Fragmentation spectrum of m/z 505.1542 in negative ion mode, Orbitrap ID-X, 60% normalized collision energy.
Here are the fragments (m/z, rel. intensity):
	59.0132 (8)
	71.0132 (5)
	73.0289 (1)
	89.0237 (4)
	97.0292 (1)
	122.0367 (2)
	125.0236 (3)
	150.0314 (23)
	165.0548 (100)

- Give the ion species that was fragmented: [M+HCOO]-
- Anyone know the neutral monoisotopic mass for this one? 460.1581
- Candidate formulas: C21H30Cl2F4O2 (+0.2 ppm), C16H27ClF6N2O4 (-0.8 ppm), C19H23F3N4O6 (-2.1 ppm), C20H28O12 (-4.5 ppm), C15H27F3N6O3S2 (+4.7 ppm); 142 CHNOPSFCl formulas within 5 ppm
- Provide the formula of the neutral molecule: C20H28O12
- Formula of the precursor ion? C21H29O14-
- Name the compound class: Organic oxygen compounds / Organooxygen compounds
- Biosynthetic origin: Polyketides / Phloroglucinols / Acyl phloroglucinols
- Record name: Apiopaeonoside
- Proposed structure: COc1ccc(C(C)=O)c(OC2OC(COC3OCC(O)(CO)C3O)C(O)C(O)C2O)c1
